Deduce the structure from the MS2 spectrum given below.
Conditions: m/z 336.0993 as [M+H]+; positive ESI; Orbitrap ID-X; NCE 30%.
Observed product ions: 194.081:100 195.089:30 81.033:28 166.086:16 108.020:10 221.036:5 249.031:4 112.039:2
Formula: C17H18ClNO4. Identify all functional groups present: amide; benzene ring; morpholine; furan; aryl chloride. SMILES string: Cc1cc(OCc2ccc(C(=O)N3CCOCC3)o2)ccc1Cl.
